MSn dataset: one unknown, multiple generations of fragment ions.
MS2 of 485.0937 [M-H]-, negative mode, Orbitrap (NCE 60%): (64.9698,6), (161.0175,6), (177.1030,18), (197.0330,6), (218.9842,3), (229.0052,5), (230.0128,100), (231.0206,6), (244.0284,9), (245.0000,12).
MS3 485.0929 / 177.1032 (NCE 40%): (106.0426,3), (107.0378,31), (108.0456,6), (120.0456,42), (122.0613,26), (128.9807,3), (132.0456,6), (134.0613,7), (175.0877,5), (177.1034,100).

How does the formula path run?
C20H20F3N4O3S2-, minus C10H7F3N2O2S2 gives C10H13N2O-
- Composition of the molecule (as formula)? C20H21F3N4O3S2
- SMILES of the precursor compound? COc1cccc(N2CCN(S(=O)(=O)c3cc(-c4cc(C(F)(F)F)[nH]n4)sc3C)CC2)c1
- Identified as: 1-(3-METHOXYPHENYL)-4-({2-METHYL-5-[5-(TRIFLUOROMETHYL)-1H-PYRAZOL-3-YL]THIOPHEN-3-YL}SULFONYL)PIPERAZINE
